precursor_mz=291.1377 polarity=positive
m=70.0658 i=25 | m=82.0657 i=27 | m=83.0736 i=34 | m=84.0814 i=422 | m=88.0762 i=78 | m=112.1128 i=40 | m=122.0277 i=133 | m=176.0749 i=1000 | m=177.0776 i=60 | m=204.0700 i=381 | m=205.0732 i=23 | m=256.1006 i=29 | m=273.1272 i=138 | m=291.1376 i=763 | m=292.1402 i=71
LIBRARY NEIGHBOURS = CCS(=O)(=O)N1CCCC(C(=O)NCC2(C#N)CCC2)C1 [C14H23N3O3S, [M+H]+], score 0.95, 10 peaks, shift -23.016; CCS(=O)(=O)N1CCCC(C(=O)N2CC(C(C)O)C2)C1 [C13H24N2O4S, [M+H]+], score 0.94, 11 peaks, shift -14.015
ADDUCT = [M+H]+
FORMULA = C12H22N2O4S
PRECURSOR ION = C12H23N2O4S+
FRAGMENTS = 204.0700 C8H14NO3S+; 176.0749 C7H14NO2S+; 84.0814 C5H10N+
DIAGNOSTIC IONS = 84.0814 = tetrahydropyridinium (piperidine type)
RDBE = 3
SMILES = CCS(=O)(=O)N1CCCC(C(=O)NC2CC(O)C2)C1
INSTRUMENT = Bruker timsTOF Pro 2
COLLISION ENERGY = stepped 20/40/60 eV
CCS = 162.7
